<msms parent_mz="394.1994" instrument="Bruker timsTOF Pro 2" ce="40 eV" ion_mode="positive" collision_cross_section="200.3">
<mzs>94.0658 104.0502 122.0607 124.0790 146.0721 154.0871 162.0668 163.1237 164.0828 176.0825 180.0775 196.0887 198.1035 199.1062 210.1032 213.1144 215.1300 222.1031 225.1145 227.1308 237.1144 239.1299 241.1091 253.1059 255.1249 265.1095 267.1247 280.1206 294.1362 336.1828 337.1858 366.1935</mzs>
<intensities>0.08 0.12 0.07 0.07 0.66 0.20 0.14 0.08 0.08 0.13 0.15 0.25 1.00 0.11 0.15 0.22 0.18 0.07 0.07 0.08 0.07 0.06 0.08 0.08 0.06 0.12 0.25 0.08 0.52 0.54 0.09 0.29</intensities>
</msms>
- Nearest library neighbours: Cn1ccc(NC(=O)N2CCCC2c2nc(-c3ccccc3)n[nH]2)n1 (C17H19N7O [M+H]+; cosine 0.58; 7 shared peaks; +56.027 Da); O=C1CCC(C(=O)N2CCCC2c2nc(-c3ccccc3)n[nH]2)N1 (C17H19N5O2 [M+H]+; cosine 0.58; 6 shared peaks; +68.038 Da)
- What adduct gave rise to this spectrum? [M+H]+
- Neutral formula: C20H23N7O2
- Report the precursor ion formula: C20H24N7O2+
- Note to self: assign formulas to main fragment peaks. 215.1300 C12H15N4+; 213.1144 C12H13N4+; 198.1035 C12H12N3+; 196.0887 C12H10N3+; 180.0775 C8H10N3O2+; 176.0825 C9H10N3O+; 162.0668 C8H8N3O+; 146.0721 C8H8N3+
- The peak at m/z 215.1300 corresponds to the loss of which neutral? C8H9N3O2
- Elucidated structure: CC1(Cn2cc(C(=O)N3CCCC3c3nc(-c4ccccc4)n[nH]3)nn2)COC1
